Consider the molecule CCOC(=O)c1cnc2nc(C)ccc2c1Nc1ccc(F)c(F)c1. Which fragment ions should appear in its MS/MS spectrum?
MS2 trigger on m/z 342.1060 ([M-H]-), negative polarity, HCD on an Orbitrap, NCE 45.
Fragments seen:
189.1027 : 4
250.0782 : 7
267.0612 : 4
268.0690 : 45
270.0846 : 100
296.0641 : 24
342.1066 : 15
